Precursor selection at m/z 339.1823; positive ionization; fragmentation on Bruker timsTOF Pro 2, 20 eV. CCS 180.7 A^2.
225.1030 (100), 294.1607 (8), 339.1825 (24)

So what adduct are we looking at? [M+H]+
Which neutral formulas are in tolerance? C19H22N4O2 (+2.2 ppm), C9H20F2N10O2 (+3.4 ppm), C16H26ClF3N2 (+4.0 ppm); 38 CHNOPSFCl formulas within 10 ppm
Composition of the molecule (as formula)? C19H22N4O2
Which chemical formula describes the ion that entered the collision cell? C19H23N4O2+
Connectivity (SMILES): C1(C(N)=O)CCCN1Cc1ccccc1NC(=O)c1cccc(C)n1
